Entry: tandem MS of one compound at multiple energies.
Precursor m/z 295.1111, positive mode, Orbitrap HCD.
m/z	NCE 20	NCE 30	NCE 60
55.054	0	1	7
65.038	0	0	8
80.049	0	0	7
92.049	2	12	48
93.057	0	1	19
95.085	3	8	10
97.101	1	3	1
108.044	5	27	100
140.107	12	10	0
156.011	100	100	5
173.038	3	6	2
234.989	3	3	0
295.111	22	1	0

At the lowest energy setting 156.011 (C6H6NO2S+) is the base peak; at the highest, 108.044 (C6H6NO+) is.
- Adduct: [M+H]+
- Fragment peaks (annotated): 156.011 C6H6NO2S+, 140.107 C8H14NO+, 108.044 C6H6NO+, 95.085 C7H11+, 93.057 C6H7N+, 92.049 C6H6N+
- Which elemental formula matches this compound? C14H18N2O3S
- Predicted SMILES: O=C(NS(=O)(=O)Cc1cccnc1)C1CCC2CC2C1
